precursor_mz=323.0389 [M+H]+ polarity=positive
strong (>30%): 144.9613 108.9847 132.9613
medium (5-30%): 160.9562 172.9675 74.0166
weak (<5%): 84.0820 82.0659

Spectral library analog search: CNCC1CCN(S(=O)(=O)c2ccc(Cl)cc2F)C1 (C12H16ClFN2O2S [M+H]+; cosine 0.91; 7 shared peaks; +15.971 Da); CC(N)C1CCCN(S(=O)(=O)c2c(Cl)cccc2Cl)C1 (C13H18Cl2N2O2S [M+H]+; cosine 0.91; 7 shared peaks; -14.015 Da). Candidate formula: C12H16Cl2N2O2S. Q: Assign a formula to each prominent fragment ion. 144.9613 C6H3Cl2+, 108.9847 C6H2Cl+, 84.0820 C5H10N+, 82.0659 C5H8N+, 74.0166 C6H2+. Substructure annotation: secondary amine; sulfonamide; benzene ring; piperidine; aryl chloride. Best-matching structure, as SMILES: CNC1CCCN(S(=O)(=O)c2c(Cl)cccc2Cl)C1. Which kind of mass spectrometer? Bruker timsTOF Pro 2. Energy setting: 60 eV. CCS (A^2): 164.6.
